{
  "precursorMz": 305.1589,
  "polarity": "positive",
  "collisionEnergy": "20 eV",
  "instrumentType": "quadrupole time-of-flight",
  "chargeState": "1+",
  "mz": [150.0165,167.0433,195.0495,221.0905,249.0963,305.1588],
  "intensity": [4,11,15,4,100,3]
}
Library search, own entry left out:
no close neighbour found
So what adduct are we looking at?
[M+H]+
Formulas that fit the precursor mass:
C13H19F3N4O (+1.7 ppm), C15H25FO3S (+2.6 ppm), C11H24N6S2 (+4.1 ppm), C8H22F2N6O2S (+7.6 ppm); 23 CHNOPSFCl formulas within 10 ppm
Deduce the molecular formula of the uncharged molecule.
C13H19F3N4O
Assigned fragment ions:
249.0963 C9H12F3N4O+, 195.0495 C5H6F3N4O+, 150.0165 C5H3F3NO+
What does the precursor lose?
C4H8 (butene) to 249.0963
Compute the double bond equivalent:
5
What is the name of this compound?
1-tert-butyl-N-cyclobutyl-N-(2,2,2-trifluoroethyl)-1H-1,2,3-triazole-4-carboxamide
Resolved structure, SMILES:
CC(C)(C)n1cc(C(=O)N(CC(F)(F)F)C2CCC2)nn1
